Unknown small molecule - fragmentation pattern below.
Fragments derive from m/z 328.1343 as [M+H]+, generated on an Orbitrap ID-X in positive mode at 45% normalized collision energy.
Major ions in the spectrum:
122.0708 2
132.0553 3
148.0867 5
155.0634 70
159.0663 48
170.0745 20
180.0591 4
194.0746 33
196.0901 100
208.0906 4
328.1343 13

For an [M+H]+ ion, the uncharged species has mass 328.1343 - 1.0073 = 327.1270 Da.
Accurate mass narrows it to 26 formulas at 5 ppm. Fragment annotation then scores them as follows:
C15H17N7S +1.3 ppm, 100%
C12H18FN7OS -2.2 ppm, 100%
C14H22ClN5S -4.3 ppm, 100%
Equal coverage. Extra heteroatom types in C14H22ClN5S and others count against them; C15H17N7S stands (+1.3 ppm, RDBE 11).
Fragment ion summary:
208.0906 C10H14N3S+, loss of C5H4N4
196.0901 C9H14N3S+, loss of C6H4N4
194.0746 C9H12N3S+, loss of C6H6N4
180.0591 C8H10N3S+, loss of C7H8N4
170.0745 C7H12N3S+, loss of C8H6N4
159.0663 C8H7N4+, loss of C7H11N3S
148.0867 C8H10N3+, loss of C7H8N4S
Substructures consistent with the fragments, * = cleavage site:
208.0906 *CC(C*)N(C)c1cc(C)nc(SC)n1
180.0591 *C(*)N(C)c1cc(C)nc(SC)n1
170.0745 *N(C)c1cc(C)nc(SC)n1
159.0663 *C1CN(c2nccnc2C#N)C1
The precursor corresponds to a C15H17N7S species with structure CSc1nc(C)cc(N(C)C2CN(c3nccnc3C#N)C2)n1.
